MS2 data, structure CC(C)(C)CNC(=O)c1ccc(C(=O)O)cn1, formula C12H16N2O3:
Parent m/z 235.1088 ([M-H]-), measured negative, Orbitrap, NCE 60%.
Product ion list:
mz,intensity
41.9981,190
50.0031,378
52.0188,583
76.0188,999
78.0344,156
108.0327,113
114.0918,155
121.0401,245
134.0480,753
176.0944,109
191.1181,293
